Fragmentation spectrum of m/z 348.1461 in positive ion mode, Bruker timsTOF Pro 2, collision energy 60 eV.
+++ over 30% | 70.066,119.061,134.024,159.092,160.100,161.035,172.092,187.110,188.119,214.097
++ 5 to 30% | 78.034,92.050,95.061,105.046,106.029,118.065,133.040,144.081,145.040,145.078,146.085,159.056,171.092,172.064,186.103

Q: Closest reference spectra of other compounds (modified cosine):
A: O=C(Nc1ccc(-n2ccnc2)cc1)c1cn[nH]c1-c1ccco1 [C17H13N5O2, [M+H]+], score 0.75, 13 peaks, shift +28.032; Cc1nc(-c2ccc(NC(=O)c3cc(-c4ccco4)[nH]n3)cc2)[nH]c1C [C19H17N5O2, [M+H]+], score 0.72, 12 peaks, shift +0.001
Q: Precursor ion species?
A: [M+H]+
Q: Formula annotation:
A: C19H17N5O2
Q: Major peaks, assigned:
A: 214.097 C12H12N3O+; 188.119 C11H14N3+; 161.035 C8H5N2O2+; 159.092 C10H11N2+; 119.061 C7H7N2+
Q: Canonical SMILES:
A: Cc1ncn(-c2ccc(NC(=O)c3cn[nH]c3-c3ccco3)cc2)c1C
